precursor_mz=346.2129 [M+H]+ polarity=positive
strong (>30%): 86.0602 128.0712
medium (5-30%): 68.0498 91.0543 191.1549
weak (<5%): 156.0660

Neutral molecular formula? C19H27N3O3. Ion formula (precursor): C19H28N3O3+. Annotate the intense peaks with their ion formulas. 191.1549 C12H19N2+; 128.0712 C6H10NO2+; 91.0543 C7H7+; 86.0602 C4H8NO+; 68.0498 C4H6N+. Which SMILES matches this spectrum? CC(=O)N1CC(O)CC1C(=O)N1CCN(Cc2ccccc2)CC1C. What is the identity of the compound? 1-[(2R,4S)-2-(4-benzyl-2-methylpiperazine-1-carbonyl)-4-hydroxypyrrolidin-1-yl]ethan-1-one. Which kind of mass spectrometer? Bruker timsTOF Pro 2. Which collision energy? 40 eV. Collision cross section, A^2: 181.8.
